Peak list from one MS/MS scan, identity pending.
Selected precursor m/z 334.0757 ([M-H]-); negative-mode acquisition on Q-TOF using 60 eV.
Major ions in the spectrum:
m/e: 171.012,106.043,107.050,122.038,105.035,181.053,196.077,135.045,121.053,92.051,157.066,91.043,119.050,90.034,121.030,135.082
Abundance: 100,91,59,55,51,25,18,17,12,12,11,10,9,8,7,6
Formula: C16H17NO5S
Smiles: CCOc1ccc(S(=O)(=O)Nc2cccc(C(=O)O)c2)cc1C
